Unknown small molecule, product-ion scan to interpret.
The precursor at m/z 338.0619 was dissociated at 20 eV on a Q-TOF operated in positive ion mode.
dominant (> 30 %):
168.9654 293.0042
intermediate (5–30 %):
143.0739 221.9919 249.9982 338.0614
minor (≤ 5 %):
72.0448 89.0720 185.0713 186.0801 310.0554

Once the [M+H]+ adduct is accounted for, M = 338.0619 - 1.0073 = 337.0546 Da.
Elemental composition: C13H16BrN5O, +2.4 ppm, RDBE 8.
Peak-by-peak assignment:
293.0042 C11H10BrN4O+, loss of dimethylamine or ethylamine (C2H7N)
249.9982 C10H9BrN3+, loss of C3H8N2O
168.9654 C7H6Br+, loss of C6H11N5O
It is 1-({1-[(4-bromophenyl)methyl]-1H-1,2,3-triazol-4-yl}methyl)-3,3-dimethylurea, C13H16BrN5O; SMILES string c1cc(Br)ccc1Cn1cc(CNC(=O)N(C)C)nn1.
